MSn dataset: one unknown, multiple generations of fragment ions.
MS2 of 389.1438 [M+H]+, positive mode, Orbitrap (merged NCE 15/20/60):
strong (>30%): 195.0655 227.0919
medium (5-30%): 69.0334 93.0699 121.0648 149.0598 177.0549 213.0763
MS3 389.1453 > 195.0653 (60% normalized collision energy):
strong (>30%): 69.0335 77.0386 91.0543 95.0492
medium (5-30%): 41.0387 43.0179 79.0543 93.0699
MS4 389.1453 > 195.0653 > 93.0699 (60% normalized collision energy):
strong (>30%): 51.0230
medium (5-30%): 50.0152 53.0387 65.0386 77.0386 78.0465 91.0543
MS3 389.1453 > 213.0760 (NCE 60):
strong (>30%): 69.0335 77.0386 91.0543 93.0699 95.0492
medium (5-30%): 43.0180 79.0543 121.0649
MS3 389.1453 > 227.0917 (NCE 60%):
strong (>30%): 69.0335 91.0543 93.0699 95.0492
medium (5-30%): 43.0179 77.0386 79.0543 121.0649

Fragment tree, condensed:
C17H25O10+ -(C7H14O6)-> C10H11O4+ -(C3H2O4)-> C7H9+
C17H25O10+ -(C7H12O5)-> C10H13O5+
C17H25O10+ -(C6H10O5)-> C11H15O5+
FORMULA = C17H24O10
CLASS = Prenol lipids / Terpene glycosides
NP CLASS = Terpenoids / Monoterpenoids / Iridoids monoterpenoids
NAME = Verbenalin
SMILES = COC(=O)C1=COC(OC2OC(CO)C(O)C(O)C2O)C2C(C)CC(=O)C12
REPORTED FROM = Verbena officinalis, Verbena hastata, Penstemon secundiflorus and others
